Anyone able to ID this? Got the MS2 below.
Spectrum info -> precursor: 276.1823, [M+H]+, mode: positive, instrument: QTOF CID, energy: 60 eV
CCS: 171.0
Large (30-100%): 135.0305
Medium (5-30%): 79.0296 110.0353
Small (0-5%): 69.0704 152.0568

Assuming [M+H]+, what neutral mass results? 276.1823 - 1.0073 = 275.1750 Da.
Candidates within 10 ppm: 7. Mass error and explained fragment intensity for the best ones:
C14H21N5O +1.5 ppm, 100%
C14H29NS2 +3.2 ppm, 87%
C12H26N3O2P -4.5 ppm, 84%
C9H21F4N5 +6.2 ppm, 88%
C13H25NO5 +6.4 ppm, 87%
The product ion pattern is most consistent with C14H21N5O (mass error +1.5 ppm, RDBE 7).
The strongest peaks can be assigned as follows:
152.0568 C5H6N5O+, loss of C9H16
135.0305 C5H3N4O+, loss of C9H19N
Hence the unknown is CC(C)(C)C1CCCC1Nc1nc(=O)c2cn[nH]c2[nH]1, corresponding to C14H21N5O.
